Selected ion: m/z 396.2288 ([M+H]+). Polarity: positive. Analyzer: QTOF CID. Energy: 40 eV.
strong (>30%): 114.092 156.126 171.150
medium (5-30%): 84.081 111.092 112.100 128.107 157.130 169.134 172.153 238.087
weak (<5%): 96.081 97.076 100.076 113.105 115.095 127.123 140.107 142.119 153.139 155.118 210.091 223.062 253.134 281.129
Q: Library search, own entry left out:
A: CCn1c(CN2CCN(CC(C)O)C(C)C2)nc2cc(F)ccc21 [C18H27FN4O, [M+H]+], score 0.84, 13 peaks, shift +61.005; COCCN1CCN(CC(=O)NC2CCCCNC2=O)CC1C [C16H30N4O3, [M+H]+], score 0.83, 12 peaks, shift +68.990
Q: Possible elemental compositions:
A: C14H31FN7O3P (+1.3 ppm), C23H29N3O3 (+1.6 ppm), C21H31F2N3S (+2.1 ppm), C22H34ClNO3 (-3.0 ppm); 53 CHNOPSFCl formulas within 10 ppm
Q: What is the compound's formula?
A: C23H29N3O3
Q: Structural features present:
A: alcohol, methoxy, tertiary amine, benzene ring, piperazine
Q: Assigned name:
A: 1-(4-{[3-(2-methoxynaphthalen-1-yl)-1,2-oxazol-5-yl]methyl}-3-methylpiperazin-1-yl)propan-2-ol
Q: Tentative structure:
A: COc1ccc2ccccc2c1-c1cc(CN2CCN(CC(C)O)CC2C)on1
